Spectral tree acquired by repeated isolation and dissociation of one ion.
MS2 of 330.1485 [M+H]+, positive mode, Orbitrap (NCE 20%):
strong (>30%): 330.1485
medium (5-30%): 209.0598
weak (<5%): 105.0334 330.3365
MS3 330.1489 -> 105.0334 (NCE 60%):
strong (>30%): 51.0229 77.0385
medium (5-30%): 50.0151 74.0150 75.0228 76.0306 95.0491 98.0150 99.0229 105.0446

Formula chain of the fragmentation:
C22H20NO2+ -(C15H15NO)-> C7H5O+
Formula: C22H19NO2
Smiles: CCc1ccccc1NC(=O)c1ccc(C(=O)c2ccccc2)cc1
